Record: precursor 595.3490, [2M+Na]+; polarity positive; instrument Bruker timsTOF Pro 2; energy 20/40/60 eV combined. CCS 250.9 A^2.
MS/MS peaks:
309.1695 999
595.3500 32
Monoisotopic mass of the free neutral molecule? 286.1794
Elemental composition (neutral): C16H22N4O
